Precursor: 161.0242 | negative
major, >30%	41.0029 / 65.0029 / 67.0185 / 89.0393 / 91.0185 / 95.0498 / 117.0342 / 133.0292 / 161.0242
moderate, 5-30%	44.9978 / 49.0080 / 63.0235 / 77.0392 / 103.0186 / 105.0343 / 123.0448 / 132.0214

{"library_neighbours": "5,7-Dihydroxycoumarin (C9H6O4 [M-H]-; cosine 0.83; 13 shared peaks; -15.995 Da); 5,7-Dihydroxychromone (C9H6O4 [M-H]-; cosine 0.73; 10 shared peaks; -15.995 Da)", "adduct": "[M-H]-", "candidate_formulas": "C7H8F2S (0.0 ppm), C9H6O3 (-1.3 ppm), C4H7ClN4O (+3.9 ppm)", "formula": "C9H6O3", "fragments": "133.0292 C8H5O2-; 117.0342 C8H5O-", "class": "Benzopyrans / 1-benzopyrans", "np_class": "Polyketides; Chromanes; Chromones", "smiles": "O=c1ccoc2cc(O)ccc12", "name": "7-Hydroxy-4-benzopyrone", "reported_from": "Phlojodicarpus villosus", "instrument": "Orbitrap ID-X", "collision_energy": "NCE 60%"}
